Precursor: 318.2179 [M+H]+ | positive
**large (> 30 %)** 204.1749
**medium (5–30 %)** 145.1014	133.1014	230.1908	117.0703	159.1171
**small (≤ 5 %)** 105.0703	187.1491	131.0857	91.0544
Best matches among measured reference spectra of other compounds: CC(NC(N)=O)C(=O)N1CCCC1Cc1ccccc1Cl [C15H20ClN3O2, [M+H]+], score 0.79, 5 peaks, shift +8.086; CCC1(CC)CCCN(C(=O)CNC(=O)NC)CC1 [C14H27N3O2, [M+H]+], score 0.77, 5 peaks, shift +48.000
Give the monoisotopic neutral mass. 317.2103
Give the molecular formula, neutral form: C18H27N3O2
Which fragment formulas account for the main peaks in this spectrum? 204.1749 C14H22N+, 145.1014 C11H13+, 133.1014 C10H13+
Fingerprint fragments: 91.0544 = benzyl/tropylium
Annotated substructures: amide; urea; benzene ring; pyrrolidine
In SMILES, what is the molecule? CC(NC(N)=O)C(=O)N1CCC(Cc2ccc(C(C)C)cc2)C1
Which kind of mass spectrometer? Bruker timsTOF Pro 2
Energy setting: 40 eV
CCS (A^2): 259.3
